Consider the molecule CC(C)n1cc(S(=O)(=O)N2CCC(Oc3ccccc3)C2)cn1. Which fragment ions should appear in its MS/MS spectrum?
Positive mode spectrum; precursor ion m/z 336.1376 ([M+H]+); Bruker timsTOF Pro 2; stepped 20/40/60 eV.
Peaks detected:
mass=70.067, height=21 [C4H8N+] | mass=130.992, height=63 [C3H3N2O2S+] | mass=173.039, height=71 | mass=200.050, height=48 | mass=226.054, height=32 [C10H12NO3S+] | mass=242.097, height=41 [C10H16N3O2S+] | mass=294.091, height=26 [C13H16N3O3S+] | mass=336.139, height=100 [C16H22N3O3S+]
Ion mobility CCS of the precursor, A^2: 174.1
